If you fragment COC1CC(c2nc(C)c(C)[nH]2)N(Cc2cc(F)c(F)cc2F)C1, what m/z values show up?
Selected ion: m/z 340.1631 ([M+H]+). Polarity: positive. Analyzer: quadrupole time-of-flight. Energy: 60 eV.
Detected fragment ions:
• 147.0930;6
• 145.0268;100
• 135.0925;3
• 125.0207;5
• 97.0766;11
Ion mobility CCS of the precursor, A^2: 173.6
